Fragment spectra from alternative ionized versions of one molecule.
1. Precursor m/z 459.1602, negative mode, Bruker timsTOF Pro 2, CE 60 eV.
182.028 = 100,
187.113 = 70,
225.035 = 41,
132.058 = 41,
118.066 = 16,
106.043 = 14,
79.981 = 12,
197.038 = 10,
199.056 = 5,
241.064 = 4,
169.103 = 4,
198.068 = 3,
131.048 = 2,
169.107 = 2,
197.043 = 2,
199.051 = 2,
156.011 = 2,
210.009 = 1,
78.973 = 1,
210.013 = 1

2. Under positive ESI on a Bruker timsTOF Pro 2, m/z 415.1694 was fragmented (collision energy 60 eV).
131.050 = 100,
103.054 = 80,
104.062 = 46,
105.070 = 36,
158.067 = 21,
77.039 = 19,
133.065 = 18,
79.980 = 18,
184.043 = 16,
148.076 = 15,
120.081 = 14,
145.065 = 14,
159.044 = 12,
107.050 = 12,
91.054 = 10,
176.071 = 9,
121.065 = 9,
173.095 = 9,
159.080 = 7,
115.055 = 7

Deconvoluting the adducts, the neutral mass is 414.1620 from 459.1602 as [M+HCOO]-, 414.1621 from 415.1694 as [M+H]+.
FORMULA: C22H26N2O4S
FRAGMENTS: from the [M+HCOO]- precursor, 187.113 C13H15O-; 182.028 C8H8NO2S-; 132.058 C9H8O-; 118.066 C8H8N-; 106.043 C7H6O-
SMILES: CC(NC(=O)C1CC12CC(C)(C)Oc1ccccc12)c1cccc(S(N)(=O)=O)c1
